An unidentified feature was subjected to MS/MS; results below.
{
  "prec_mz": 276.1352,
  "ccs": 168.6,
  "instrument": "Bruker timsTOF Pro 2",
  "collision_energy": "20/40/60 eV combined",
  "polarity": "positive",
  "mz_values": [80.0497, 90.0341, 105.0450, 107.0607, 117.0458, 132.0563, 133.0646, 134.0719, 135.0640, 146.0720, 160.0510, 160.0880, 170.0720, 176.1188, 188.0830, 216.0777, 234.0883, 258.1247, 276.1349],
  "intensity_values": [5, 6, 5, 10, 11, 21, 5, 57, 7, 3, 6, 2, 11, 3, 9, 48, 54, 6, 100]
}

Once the [M+H]+ adduct is accounted for, M = 276.1352 - 1.0073 = 275.1279 Da.
For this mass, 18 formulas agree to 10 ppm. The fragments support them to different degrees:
C12H22NO4P -2.6 ppm, 49%
C14H17N3O3 +3.4 ppm, 100%
C12H19F2N3S +4.2 ppm, 74%
C12H14FN7 -5.6 ppm, 54%
C8H18N7O2P +7.1 ppm, 84%
Taking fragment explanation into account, C14H17N3O3 ranks highest (+3.4 ppm; RDBE 8).
Fragment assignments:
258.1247 C14H16N3O2+, loss of water (H2O)
234.0883 C11H12N3O3+, loss of propene (C3H6)
216.0777 C11H10N3O2+, loss of C3H8O
188.0830 C10H10N3O+, loss of C4H8O2
170.0720 C10H8N3+, loss of C4H10O3
160.0510 C8H6N3O+, loss of C6H12O2
134.0719 C7H8N3+, loss of C7H10O3
132.0563 C7H6N3+, loss of C7H12O3
117.0458 C7H5N2+, loss of C7H13NO3
These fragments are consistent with 3-{[2-(propan-2-yl)-2H-indazol-6-yl]carbamoyl}propanoic acid, C14H17N3O3 (CC(C)n1cc2ccc(NC(=O)CCC(=O)O)cc2n1).
